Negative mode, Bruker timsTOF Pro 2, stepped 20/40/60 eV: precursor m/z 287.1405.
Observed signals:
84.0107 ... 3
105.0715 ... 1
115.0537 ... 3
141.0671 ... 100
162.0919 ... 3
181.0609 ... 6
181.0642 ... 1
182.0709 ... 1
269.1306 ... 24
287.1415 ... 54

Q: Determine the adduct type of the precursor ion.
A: [M-H]-
Q: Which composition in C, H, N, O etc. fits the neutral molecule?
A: C16H20N2O3
Q: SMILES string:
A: CN1C(=O)CCC1C(=O)NCC1(O)Cc2ccccc2C1
